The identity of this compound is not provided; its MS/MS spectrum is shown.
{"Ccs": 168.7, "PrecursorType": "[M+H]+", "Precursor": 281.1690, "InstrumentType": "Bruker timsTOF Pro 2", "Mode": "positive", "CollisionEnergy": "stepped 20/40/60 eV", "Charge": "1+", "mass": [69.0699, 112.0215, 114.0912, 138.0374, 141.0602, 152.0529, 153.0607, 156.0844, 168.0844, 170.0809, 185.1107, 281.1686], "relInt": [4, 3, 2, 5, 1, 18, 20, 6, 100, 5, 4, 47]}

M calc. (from [M+H]+): 281.1690 - 1.0073 = 280.1617 Da
How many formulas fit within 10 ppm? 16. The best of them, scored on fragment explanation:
C12H25FN2O2S -1.3 ppm, 9%
C15H24N2OS +2.8 ppm, 96%
C13H26FO3P +4.9 ppm, 5%
C8H21FN8S +8.3 ppm, 81%
Best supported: C15H24N2OS, mass error +2.8 ppm, RDBE 5.
Consistent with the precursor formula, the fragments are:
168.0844 C9H14NS+, loss of C6H11NO
156.0844 C8H14NS+, loss of C7H11NO
153.0607 C8H11NS+, loss of C7H14NO
152.0529 C8H10NS+, loss of C7H15NO
138.0374 C7H8NS+, loss of C8H17NO
For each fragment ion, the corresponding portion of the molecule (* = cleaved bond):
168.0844 *CCc1nc(C(C)(C)C)cs1
156.0844 *Cc1nc(C(C)(C)C)cs1
153.0607 *Cc1nc(C(C)(C)C)cs1
152.0529 *Cc1nc(C(C)(C)C)cs1
Conclusion: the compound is C1(C(=O)NCCc2nc(C(C)(C)C)cs2)CCCC1, formula C15H24N2OS.
